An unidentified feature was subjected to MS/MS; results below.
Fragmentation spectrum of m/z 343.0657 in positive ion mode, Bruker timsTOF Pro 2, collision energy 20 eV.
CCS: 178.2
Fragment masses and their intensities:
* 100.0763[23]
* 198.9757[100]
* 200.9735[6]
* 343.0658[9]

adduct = [M+H]+
formula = C14H19BrN2O3
smiles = COc1ccc(CNC(=O)C2NCCOC2C)cc1Br
